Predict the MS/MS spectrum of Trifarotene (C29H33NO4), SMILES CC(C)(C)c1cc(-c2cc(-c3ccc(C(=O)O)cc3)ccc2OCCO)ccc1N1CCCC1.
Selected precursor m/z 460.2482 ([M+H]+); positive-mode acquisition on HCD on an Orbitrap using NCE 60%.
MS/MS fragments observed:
MZ	rel. int.	Ion
57.070	100	C4H9+
318.113	44	C20H16NO3+
372.161	37	C24H22NO3+
147.104	26	C10H13N+
400.192	26	C26H26NO3+
301.087	24	C20H13O3+
330.113	21	C21H16NO3+
344.129	20	C22H18NO3+
359.153	18	C23H21NO3+
358.144	17	C23H20NO3+
132.081	12
362.140	12	C22H20NO4+
360.161	11	C23H22NO3+
331.121	10	C21H17NO3+
300.102	10	C20H14NO2+
